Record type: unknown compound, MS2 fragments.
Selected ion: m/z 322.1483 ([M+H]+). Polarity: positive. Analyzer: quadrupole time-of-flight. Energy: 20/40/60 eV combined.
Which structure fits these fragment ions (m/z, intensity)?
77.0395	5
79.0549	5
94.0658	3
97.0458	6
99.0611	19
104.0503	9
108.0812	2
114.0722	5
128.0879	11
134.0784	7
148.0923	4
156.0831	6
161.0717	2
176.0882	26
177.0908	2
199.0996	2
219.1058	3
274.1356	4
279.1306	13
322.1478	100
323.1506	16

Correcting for [M+H]+, the parent compound comes out at 322.1483 - 1.0073 = 321.1410 Da.
Q: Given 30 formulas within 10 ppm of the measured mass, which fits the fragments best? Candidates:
C17H21ClFN3 +0.7 ppm, 80%
C15H17F2N5O +2.8 ppm, 87%
C15H20FN5S -4.1 ppm, 75%
C18H16FN5 +6.4 ppm, 80%
C10H20FN7O2S +8.4 ppm, 88%
Parsimony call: C15H17F2N5O (+2.8 ppm, RDBE 9) beats C10H20FN7O2S, which covers the fragments equally but needs more heteroatom kinds.
Can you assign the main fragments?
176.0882 C8H12F2NO+, loss of C7H6N4
156.0831 C8H11FNO+, loss of C7H7FN4
148.0923 C7H12F2N+, loss of C8H6N4O
134.0784 C6H10F2N+, loss of C9H8N4O
128.0879 C7H11FN+, loss of C8H7FN4O
114.0722 C6H9FN+, loss of C9H9FN4O
99.0611 C6H8F+, loss of C9H10FN5O
Annotated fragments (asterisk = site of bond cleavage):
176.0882 *CC(=O)NC1CCC(F)(F)CC1
134.0784 *NC1CCC(F)(F)CC1
Conclusion: N-(4,4-difluorocyclohexyl)-2-(5-phenyl-2H-1,2,3,4-tetrazol-2-yl)acetamide, C15H17F2N5O, O=C(Cn1nnc(-c2ccccc2)n1)NC1CCC(F)(F)CC1.
